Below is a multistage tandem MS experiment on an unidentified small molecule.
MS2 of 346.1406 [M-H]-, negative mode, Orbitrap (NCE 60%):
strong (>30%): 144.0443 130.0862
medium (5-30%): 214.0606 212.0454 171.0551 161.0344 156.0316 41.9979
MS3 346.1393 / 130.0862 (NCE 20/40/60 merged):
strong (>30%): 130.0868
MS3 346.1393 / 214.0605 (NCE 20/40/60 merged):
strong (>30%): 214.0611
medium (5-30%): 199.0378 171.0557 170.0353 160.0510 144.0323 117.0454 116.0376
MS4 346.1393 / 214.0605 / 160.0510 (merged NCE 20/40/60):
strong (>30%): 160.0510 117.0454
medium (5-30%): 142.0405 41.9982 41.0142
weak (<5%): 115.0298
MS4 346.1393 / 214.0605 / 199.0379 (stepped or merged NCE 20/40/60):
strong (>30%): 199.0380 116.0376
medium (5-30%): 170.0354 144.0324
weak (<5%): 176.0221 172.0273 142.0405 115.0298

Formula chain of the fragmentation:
C17H20N3O5-, minus C6H12O3 gives C11H8N3O2-, minus C3H2O gives C8H6N3O-
C17H20N3O5-, minus C6H12O3 gives C11H8N3O2-, minus CH3 gives C10H5N3O2-
What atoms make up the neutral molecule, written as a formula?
C17H21N3O5
Putative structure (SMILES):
CCC(C)C(NC(=O)C(C)n1c(=O)[nH]c2ccccc2c1=O)C(=O)O
Name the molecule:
EiM07-17663
